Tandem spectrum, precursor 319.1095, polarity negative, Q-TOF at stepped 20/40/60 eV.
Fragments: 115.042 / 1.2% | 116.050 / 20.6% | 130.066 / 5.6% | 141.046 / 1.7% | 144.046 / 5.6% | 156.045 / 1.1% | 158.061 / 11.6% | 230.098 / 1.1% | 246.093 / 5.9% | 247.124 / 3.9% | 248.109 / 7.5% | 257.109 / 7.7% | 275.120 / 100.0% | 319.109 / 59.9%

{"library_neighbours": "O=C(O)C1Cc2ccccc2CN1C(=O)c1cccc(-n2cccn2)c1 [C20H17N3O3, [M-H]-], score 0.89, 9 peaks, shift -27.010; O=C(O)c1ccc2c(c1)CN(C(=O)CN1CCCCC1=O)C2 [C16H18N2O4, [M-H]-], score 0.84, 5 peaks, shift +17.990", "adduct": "[M-H]-", "formula": "C19H16N2O3", "fragments": "275.120 C18H15N2O-, 158.061 C10H8NO-, 116.050 C8H6N-", "neutral_losses": "CO2 (carbon dioxide) to 275.120", "smiles": "N#CCc1cccc(C(=O)N2Cc3ccccc3CC2C(=O)O)c1", "name": "2-[3-(cyanomethyl)benzoyl]-1,2,3,4-tetrahydroisoquinoline-3-carboxylic acid"}
